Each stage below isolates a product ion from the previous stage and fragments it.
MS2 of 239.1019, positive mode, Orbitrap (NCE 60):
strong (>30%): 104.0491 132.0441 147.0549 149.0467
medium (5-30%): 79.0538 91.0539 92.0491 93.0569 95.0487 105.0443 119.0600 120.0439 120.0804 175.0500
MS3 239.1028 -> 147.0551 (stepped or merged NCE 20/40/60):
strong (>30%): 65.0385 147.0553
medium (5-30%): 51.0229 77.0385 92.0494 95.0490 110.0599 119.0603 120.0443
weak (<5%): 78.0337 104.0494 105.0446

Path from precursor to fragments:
C11H15N2O4+ -(C3H8O3)-> C8H7N2O+
{"adduct": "[M+H]+", "formula": "C11H14N2O4", "name": "Obtucarbamate A", "smiles": "COC(=O)Nc1ccc(C)c(NC(=O)OC)c1"}
